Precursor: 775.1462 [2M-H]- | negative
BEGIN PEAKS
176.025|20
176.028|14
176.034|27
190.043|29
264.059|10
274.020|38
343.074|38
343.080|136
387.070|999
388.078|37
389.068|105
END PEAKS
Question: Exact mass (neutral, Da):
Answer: 388.0761
Question: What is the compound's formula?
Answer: C18H17ClN4O2S
Question: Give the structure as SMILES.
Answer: C1CN(c2ncnc3sccc23)CCN1Cc1cc(C(=O)O)ccc1Cl
Question: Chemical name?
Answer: 4-chloro-3-[(4-{thieno[2,3-d]pyrimidin-4-yl}piperazin-1-yl)methyl]benzoic acid
Question: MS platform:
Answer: Bruker timsTOF Pro 2
Question: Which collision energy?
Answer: 20/40/60 eV combined
Question: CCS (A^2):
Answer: 274.6
